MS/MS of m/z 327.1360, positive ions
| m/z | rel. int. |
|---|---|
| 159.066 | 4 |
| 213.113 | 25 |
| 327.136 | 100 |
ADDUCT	[M+H]+
CANDIDATE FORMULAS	C16H15FN6O (-1.3 ppm), C13H24FO6P (-2.2 ppm), C12H24Cl2N4O2 (+3.3 ppm); 27 CHNOPSFCl formulas within 5 ppm
FORMULA	C16H15FN6O
FRAGMENTS	213.113 C12H13N4+, 159.066 C8H7N4+
SMILES	Fc1cnc(OC2CCN(c3ncnc4ncccc34)CC2)nc1
NAME	5-fluoro-2-[(1-{pyrido[2,3-d]pyrimidin-4-yl}piperidin-4-yl)oxy]pyrimidine
INSTRUMENT	Orbitrap ID-X
COLLISION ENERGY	20% (normalized)
